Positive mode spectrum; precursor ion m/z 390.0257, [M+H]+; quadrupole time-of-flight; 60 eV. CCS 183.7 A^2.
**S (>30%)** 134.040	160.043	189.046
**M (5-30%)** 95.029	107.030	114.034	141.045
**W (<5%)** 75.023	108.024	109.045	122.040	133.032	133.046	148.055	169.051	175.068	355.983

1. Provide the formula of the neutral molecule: C17H13BrFN3O2
2. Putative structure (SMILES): COc1ccc(Br)cc1NC(=O)c1ccn(-c2ccc(F)cc2)n1
